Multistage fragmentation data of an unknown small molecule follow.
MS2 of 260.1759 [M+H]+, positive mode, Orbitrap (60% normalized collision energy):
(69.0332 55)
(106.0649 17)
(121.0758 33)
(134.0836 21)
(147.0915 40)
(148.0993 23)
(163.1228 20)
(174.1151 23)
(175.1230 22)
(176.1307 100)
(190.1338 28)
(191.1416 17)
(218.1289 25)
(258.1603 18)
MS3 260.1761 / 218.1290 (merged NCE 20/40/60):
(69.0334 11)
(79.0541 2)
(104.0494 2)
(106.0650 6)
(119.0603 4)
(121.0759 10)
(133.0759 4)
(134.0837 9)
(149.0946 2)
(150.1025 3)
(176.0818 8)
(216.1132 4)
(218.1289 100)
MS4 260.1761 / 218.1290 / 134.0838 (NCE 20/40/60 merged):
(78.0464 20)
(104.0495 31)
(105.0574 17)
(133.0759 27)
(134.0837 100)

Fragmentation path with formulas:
C15H22N3O+, minus C3H6 gives C12H16N3O+, minus C4H6NO gives C8H10N2+
1. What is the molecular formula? C15H21N3O
2. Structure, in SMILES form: Cc1cc(CNC(=O)C2CC2)cc(N2CCCC2)n1
